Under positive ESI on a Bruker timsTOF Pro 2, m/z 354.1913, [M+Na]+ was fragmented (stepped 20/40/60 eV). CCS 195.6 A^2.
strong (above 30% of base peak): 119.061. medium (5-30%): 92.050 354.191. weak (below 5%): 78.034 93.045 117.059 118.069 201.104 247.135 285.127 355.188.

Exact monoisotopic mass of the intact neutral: 331.2008. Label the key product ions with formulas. 201.104 C12H13N2O+; 119.061 C7H7N2+; 117.059 C8H7N+; 92.050 C6H6N+; 78.034 C5H4N+. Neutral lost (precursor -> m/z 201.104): C5H12N3NaO. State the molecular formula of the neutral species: C17H25N5O2. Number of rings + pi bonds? 8. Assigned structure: CN1CCOC(CNCc2cccc(OC)n2)C1c1ccnn1C.
